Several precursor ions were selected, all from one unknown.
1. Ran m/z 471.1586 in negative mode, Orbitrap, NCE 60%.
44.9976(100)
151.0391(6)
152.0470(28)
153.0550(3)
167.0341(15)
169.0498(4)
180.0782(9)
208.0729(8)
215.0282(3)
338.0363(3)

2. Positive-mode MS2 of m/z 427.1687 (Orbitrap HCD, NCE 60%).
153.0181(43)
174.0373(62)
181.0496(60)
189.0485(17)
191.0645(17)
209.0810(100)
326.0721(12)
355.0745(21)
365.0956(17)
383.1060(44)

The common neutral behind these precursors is 426.1604 from 471.1586 as [M+HCOO]-, 426.1614 from 427.1687 as [M+H]+.
Molecular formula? C23H26N2O4S. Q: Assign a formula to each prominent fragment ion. from the [M+H]+ precursor, 383.1060 C20H19N2O4S+; 209.0810 C11H13O4+; 191.0645 C10H11N2S+; 189.0485 C10H9N2S+; 174.0373 C10H8NS+. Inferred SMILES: CCOc1cc(C(=O)NCc2cncc(-c3ccsc3)c2)cc(OCC)c1OCC.
